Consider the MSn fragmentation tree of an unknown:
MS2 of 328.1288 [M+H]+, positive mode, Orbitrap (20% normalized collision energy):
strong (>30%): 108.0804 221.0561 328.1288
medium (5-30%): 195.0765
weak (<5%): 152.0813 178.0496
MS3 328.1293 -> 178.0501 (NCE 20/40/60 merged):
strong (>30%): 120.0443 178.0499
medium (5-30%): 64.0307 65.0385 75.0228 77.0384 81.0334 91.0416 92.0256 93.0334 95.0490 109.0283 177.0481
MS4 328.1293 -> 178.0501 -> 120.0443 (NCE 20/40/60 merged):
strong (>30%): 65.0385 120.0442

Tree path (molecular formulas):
C17H18N3O4+ -(C8H10N2O)-> C9H8NO3+ -(C2H2O2)-> C7H6NO+
1. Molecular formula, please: C17H17N3O4
2. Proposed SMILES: c1(NC(=O)NN=Cc2ccc(OCC(=O)O)cc2)ccc(C)cc1
